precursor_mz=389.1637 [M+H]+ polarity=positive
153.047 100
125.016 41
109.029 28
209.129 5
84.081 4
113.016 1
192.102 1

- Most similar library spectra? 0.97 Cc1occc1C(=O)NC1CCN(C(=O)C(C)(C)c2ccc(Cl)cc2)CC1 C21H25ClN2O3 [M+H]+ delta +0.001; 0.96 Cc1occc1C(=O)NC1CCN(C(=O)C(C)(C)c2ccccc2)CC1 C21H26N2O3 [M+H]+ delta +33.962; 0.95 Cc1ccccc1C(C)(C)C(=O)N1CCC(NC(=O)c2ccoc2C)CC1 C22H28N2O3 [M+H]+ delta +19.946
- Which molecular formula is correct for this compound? C21H25ClN2O3
- Which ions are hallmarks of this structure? 125.016 = chlorobenzyl, 84.081 = tetrahydropyridinium (piperidine type)
- Connectivity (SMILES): Cc1occc1C(=O)NC1CCN(C(=O)C(C)(C)c2cccc(Cl)c2)CC1
- Instrument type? Bruker timsTOF Pro 2
- Collision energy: 40 eV
- CCS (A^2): 188.2
